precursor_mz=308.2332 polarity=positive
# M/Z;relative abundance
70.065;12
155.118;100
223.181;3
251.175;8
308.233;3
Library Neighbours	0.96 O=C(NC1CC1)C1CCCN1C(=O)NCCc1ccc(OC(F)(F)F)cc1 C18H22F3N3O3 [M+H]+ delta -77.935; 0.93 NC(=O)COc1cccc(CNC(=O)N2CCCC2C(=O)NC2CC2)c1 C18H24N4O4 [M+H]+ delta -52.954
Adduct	[M+H]+
Neutral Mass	307.2260
Candidate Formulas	C17H29N3O2 (-0.2 ppm), C10H29N9S (-2.4 ppm), C12H30ClN7 (+2.6 ppm), C14H30FN3O3 (-3.9 ppm); 5 CHNOPSFCl formulas within 5 ppm
Formula	C17H29N3O2
Precursor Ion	C17H30N3O2+
Fragments	251.175 C14H23N2O2+, 155.118 C8H15N2O+, 70.065 C4H8N+
Diagnostic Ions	70.065 = pyrrolinium (proline/pyrrolidine immonium)
Rdbe	5
Groups	amide, urea, pyrrolidine
Smiles	CC(NC(=O)N1CCCC1C(=O)NC1CC1)C1CCCCC1
Instrument	Orbitrap ID-X
Collision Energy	NCE 15
